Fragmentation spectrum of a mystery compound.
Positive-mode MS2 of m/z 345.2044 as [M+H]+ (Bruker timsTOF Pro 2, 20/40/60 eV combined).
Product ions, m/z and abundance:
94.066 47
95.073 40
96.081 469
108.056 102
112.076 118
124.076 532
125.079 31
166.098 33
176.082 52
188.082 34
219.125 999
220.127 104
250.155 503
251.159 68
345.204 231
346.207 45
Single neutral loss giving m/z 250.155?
C4H5N3
Identify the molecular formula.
C17H24N6O2
Functional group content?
amide, tertiary amine, piperidine, pyrimidine
Structure, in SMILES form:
CCCCc1nc(CN2CCC(C(=O)Nc3ncccn3)CC2)no1
